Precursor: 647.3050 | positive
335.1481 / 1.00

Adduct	[2M+Na]+
Neutral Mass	312.1586
Formula	C17H20N4O2
Precursor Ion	C34H40N8NaO4+
Fragments	335.1481 C17H20N4NaO2+
Instrument	Bruker timsTOF Pro 2
Collision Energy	40 eV
Ccs	259.6
